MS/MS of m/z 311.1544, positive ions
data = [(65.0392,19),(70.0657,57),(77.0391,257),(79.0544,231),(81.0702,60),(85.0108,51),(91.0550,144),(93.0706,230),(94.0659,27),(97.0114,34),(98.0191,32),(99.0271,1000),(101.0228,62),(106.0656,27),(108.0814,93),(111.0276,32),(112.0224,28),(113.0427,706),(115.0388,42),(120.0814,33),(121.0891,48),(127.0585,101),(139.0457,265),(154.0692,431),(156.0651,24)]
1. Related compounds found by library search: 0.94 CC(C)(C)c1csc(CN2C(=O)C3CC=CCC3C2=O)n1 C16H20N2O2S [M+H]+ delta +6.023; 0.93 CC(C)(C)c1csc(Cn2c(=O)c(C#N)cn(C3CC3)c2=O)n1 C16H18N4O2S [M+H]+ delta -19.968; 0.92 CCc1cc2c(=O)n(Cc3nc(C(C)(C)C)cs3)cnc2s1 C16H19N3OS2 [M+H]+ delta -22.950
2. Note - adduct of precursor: [M+H]+
3. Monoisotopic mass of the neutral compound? 310.1463
4. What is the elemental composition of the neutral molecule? C14H22N4O2S
5. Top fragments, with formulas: 154.0692 C8H12NS+; 139.0457 C7H9NS+; 115.0388 C3H5N3O2+; 111.0276 C6H7S+; 70.0657 C4H8N+
6. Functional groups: lactam, urea, piperazine, thiazole
7. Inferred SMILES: CC1CN(C(=O)NCc2nc(C(C)(C)C)cs2)CC(=O)N1
8. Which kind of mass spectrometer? Bruker timsTOF Pro 2
9. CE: 60 eV
10. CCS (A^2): 177.3
